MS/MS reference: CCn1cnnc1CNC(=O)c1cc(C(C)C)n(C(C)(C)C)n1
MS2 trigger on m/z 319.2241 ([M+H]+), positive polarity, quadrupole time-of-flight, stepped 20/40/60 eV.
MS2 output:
263.162: 100 | 137.072: 42 | 319.225: 28 | 127.099: 25 | 98.073: 12 | 110.072: 12 | 122.048: 3 | 245.152: 2
